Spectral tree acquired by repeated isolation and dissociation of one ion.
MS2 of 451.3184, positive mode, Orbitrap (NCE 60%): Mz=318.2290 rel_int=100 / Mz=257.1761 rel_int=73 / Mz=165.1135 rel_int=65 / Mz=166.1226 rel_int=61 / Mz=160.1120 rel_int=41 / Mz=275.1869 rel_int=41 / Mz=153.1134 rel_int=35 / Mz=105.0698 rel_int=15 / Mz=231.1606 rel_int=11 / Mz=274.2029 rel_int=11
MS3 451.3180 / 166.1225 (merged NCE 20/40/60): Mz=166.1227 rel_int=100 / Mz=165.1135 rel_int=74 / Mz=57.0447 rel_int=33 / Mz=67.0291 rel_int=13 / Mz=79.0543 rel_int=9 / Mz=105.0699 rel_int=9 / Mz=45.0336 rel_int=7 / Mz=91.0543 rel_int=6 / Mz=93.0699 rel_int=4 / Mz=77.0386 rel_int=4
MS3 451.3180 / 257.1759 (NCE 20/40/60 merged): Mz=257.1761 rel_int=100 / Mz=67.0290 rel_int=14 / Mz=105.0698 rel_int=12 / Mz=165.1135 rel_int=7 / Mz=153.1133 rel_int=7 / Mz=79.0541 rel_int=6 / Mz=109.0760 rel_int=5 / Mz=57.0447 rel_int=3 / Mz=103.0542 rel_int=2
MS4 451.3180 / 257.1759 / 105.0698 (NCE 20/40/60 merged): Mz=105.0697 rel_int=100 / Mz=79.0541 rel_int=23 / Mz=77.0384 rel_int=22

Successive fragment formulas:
C26H39N6O+, minus C16H23N5 gives C10H16NO+
C26H39N6O+, minus C11H18N2O gives C15H21N4+, minus C7H12N4 gives C8H9+
{"adduct": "[M+H]+", "formula": "C26H38N6O", "smiles": "CCCNc1cc(N2CCC(CCC(=O)NCCN3CCc4ccccc4C3)CC2)ncn1", "name": "3-{1-[6-(PROPYLAMINO)PYRIMIDIN-4-YL]PIPERIDIN-4-YL}-N-[2-(1,2,3,4-TETRAHYDROISOQUINOLIN-2-YL)ETHYL]PROPANAMIDE"}
